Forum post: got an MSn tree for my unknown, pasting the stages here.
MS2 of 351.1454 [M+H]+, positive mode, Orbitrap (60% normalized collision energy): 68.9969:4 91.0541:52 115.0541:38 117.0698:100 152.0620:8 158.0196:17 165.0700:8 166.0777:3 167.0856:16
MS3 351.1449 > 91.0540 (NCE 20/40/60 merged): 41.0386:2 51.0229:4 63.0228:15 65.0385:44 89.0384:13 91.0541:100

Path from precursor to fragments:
C19H19N4O3+ -(C12H12N4O3)-> C7H7+
Formula: C19H18N4O3
Smiles: O=C(NCCC(c1ccccc1)c1ccccc1)c1n[nH]c(=O)[nH]c1=O
